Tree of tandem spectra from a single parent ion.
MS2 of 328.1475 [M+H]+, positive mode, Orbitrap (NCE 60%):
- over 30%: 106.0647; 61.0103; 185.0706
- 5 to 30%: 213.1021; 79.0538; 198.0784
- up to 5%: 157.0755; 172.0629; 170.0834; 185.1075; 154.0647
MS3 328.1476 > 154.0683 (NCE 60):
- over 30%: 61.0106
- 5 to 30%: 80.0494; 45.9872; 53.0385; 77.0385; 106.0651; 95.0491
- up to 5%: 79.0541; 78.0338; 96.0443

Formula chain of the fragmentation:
C18H22N3OS+ -(C10H10N2O)-> C8H12NS+
{"formula": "C18H21N3OS", "smiles": "CSCCC(C(=O)Nc1ccc2c(ccn2C)c1)n1cccc1"}
